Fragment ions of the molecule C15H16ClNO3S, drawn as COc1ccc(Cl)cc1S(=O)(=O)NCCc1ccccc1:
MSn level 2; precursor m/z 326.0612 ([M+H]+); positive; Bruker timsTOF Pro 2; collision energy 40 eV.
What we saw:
105.070 <100%> [C8H9+]
77.039 <11%> [C6H5+]
103.054 <10%> [C8H7+]
79.055 <10%> [C6H7+]
